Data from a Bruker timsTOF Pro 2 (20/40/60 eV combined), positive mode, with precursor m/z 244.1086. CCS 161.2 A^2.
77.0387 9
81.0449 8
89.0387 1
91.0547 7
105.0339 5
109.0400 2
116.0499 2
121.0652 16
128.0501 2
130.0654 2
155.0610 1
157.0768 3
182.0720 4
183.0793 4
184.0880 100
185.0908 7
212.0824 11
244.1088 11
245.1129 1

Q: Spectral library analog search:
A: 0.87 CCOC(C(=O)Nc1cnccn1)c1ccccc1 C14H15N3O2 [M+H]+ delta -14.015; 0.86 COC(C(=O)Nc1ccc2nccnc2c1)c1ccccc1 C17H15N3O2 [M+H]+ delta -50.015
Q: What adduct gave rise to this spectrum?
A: [M+H]+
Q: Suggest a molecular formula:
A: C13H13N3O2
Q: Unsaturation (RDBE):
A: 9
Q: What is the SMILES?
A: COC(C(=O)Nc1cnccn1)c1ccccc1
